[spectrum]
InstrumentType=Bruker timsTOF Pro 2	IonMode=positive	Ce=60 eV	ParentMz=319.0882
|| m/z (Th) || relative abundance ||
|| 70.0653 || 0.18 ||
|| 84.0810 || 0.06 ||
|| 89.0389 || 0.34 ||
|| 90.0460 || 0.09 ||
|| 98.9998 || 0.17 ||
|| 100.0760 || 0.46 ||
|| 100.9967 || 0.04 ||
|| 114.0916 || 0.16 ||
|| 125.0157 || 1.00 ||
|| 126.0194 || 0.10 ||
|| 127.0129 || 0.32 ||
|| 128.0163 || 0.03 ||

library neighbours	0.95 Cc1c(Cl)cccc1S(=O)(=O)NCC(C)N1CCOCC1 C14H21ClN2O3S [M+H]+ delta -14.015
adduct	[M+H]+
neutral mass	318.0805
candidate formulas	C12H16F5O2P (+0.4 ppm), C13H19ClN2O3S (+1.4 ppm), C9H9F3N8O2 (+2.7 ppm), C9H19ClN2O8 (-6.5 ppm); 76 CHNOPSFCl formulas within 10 ppm
formula	C13H19ClN2O3S
precursor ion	C13H20ClN2O3S+
smiles	Cc1cc(S(=O)(=O)NCCN2CCOCC2)ccc1Cl
name	4-chloro-3-methyl-N-[2-(morpholin-4-yl)ethyl]benzene-1-sulfonamide
